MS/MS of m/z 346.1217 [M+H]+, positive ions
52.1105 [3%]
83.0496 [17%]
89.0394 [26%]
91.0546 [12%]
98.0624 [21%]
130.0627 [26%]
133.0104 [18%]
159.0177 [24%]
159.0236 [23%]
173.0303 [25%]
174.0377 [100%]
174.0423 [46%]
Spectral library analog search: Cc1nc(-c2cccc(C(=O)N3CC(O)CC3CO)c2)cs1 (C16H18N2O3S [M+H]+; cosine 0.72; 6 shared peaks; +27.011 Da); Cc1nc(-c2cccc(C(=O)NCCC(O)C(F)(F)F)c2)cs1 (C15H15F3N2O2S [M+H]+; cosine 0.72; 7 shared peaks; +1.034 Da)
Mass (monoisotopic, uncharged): 345.1147
Proposed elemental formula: C17H19N3O3S
Annotate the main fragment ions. 174.0423 C9H6N2O2+, 174.0377 C10H8NS+, 173.0303 C10H7NS+, 89.0394 C7H5+, 83.0496 C5H7O+
Annotated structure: Cc1nc(-c2cccc(C(=O)N3CCCC(O)(C(N)=O)C3)c2)cs1
MS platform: Bruker timsTOF Pro 2
Which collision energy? 60 eV
CCS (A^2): 183.8
